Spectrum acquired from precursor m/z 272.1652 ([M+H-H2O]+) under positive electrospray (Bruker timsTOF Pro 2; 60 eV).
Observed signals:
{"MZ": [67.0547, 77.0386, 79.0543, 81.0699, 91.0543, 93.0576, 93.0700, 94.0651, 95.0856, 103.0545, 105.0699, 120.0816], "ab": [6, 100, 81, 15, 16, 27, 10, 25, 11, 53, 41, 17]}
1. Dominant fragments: 105.0699 C8H9+, 103.0545 C8H7+, 93.0576 C6H7N+, 79.0543 C6H7+, 77.0386 C6H5+
2. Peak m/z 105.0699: C8H9+
3. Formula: C17H23NO3
4. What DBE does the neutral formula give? 7
5. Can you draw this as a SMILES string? CCc1cccc(NC(=O)CC2(C(=O)O)CCCCC2)c1
